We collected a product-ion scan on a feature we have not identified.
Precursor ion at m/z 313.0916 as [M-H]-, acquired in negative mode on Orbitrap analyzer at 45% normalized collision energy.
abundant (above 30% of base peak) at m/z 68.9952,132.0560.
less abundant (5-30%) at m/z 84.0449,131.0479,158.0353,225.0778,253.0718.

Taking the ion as [M-H]-, the neutral mass is 313.0916 + 1.0073 = 314.0989 Da.
5 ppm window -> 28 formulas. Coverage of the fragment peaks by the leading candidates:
C11H10N10O2 +0.2 ppm, 68%
C13H13F3N4O2 -0.6 ppm, 94%
C11H18N6OS2 +1.7 ppm, 65%
C16H12F2N4O +3.1 ppm, 68%
Unlike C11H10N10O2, C13H13F3N4O2 can explain m/z 68.9952, namely as CF3-.
Scoring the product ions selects C13H13F3N4O2 (mass error -0.6 ppm, RDBE 8).
Explained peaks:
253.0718 C11H8F3N4-, loss of C2H4O2
158.0353 C8H4N3O-, loss of C5H8F3NO
132.0560 C7H6N3-, loss of C6H6F3NO2
84.0449 C4H6NO-, loss of C9H6F3N3O
68.9952 CF3-, loss of C12H12N4O2
Substructure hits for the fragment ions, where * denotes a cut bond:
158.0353 *C(=O)c1cnn2ccc(N)cc12
132.0560 *c1cnn2ccc(N)cc12
84.0449 *C1CN(*)CCO1
68.9952 *C(F)(F)F
The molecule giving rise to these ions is Nc1ccn2ncc(C(=O)N3CCOC(C(F)(F)F)C3)c2c1 (C13H13F3N4O2).
